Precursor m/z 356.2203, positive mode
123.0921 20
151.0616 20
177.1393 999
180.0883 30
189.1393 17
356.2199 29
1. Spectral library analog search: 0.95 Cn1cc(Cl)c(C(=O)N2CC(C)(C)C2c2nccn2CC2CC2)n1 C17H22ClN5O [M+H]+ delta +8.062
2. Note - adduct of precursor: [M+H]+
3. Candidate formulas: C20H28F3NO (+2.0 ppm), C18H25N7O (+2.7 ppm), C14H33N3O5S (-3.0 ppm); 33 CHNOPSFCl formulas within 10 ppm
4. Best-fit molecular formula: C18H25N7O
5. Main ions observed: 177.1393 C11H17N2+
6. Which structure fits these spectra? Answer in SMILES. N1CCCn2nc(C(=O)N3CC(C)(C)C3c3nccn3CC3CC3)nc21
7. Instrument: Bruker timsTOF Pro 2
8. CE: 20 eV
9. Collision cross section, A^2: 191.5
